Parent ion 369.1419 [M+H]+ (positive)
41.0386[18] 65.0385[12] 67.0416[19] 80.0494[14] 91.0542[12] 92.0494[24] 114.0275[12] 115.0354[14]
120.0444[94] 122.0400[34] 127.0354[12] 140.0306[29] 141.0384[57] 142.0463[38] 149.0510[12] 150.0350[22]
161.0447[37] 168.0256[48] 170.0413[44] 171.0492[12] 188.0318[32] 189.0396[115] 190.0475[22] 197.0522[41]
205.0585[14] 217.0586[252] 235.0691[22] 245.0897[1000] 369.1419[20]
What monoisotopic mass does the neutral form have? 368.1348. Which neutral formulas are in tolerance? C15H24Cl2F2N4 (0.0 ppm), C18H19F3N2O3 (-0.4 ppm), C10H21ClF4N6O2 (-1.2 ppm), C19H23F2O3P (-1.8 ppm); 49 CHNOPSFCl formulas within 5 ppm. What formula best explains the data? C18H19F3N2O3. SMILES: C(COc1ccc(OC)cc1)Cn1nc(C2CC2)cc(C(F)(F)F)c1=O. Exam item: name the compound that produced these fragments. 6-cyclopropyl-2-[3-(4-methoxyphenoxy)propyl]-4-(trifluoromethyl)-2,3-dihydropyridazin-3-one. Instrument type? Orbitrap ID-X, MSn scans merged into one pseudo-MS2. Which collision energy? NCE 15/20/40/60 merged.
